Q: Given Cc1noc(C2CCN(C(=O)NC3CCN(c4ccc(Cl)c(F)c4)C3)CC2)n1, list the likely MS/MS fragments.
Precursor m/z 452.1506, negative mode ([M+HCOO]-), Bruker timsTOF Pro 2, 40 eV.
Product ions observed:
strong (>30%): 144.002 166.099 406.145 239.039
medium (5-30%): 158.018 211.045 268.066 97.077
Collision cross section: 215.4
